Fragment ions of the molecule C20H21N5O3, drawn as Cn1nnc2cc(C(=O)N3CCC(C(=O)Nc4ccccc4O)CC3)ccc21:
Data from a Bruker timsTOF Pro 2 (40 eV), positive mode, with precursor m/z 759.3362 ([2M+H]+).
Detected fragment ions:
small peaks at m/z 160.048.
mid-size peaks at m/z 271.118 160.052.
big peaks at m/z 380.171.
Collision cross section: 269.3
